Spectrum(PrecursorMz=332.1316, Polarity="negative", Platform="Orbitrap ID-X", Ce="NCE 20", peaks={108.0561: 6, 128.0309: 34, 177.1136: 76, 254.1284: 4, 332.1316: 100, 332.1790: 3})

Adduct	[M-H]-
Precursor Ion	C16H16F2N5O-
Formula	C16H17F2N5O
Rdbe	10
Name	N-(3,5-difluorophenyl)-4-(6-methylpyridazin-3-yl)piperazine-1-carboxamide
Smiles	Cc1ccc(N2CCN(C(=O)Nc3cc(F)cc(F)c3)CC2)nn1
